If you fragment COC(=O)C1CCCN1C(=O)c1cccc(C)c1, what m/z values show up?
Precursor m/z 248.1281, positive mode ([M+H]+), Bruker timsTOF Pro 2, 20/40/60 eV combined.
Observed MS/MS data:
65.0388 5
91.0544 76
119.0494 100
188.1075 7
248.1276 2
CCS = 154.7
